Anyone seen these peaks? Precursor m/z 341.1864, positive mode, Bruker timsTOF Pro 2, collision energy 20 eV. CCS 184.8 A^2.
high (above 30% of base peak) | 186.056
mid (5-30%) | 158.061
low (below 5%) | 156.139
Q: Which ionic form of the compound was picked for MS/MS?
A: [M+H]+
Q: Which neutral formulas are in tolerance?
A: C20H24N2O3 (+1.3 ppm), C12H28N4O5S (+3.2 ppm), C15H24F4N2O2 (+5.1 ppm), C13H29FN4OS2 (+7.2 ppm); 42 CHNOPSFCl formulas within 10 ppm
Q: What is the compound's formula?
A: C20H24N2O3
Q: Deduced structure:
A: CCOC1CC2(CCN(C(=O)Cn3ccc4ccccc4c3=O)C2)C1
